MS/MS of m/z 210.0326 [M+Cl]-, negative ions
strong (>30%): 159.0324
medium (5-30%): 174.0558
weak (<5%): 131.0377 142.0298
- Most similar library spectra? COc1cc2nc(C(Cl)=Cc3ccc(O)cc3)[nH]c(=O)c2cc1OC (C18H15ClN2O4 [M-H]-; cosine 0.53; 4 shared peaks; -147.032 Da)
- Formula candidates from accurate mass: C10H9NO2 (-0.7 ppm), C5H10ClN5 (+4.1 ppm)
- What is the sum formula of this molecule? C10H9NO2
- Main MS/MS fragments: 174.0558 C10H8NO2-; 159.0324 C9H5NO2-
- State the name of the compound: 4-methoxy-2h-isoquinolin-1-one
- Which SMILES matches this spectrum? COc1c[nH]c(=O)c2ccccc12
- Instrument: Orbitrap ID-X, MSn scans merged into one pseudo-MS2
- Which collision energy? stepped or merged NCE 15/20/40/60
